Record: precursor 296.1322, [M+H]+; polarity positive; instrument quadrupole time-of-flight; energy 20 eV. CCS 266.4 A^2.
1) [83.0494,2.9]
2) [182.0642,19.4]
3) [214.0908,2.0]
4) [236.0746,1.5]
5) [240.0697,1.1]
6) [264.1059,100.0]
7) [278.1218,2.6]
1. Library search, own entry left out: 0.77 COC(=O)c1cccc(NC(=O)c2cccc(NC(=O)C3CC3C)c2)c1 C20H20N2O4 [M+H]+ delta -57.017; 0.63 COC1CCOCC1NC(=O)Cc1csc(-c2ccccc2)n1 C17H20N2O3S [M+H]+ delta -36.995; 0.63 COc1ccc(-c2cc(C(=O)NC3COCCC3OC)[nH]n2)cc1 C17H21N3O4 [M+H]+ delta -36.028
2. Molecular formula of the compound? C15H21NO3S
3. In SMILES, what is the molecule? COC(=O)c1cc(C(C)(C)C)sc1NC(=O)C1CCC1
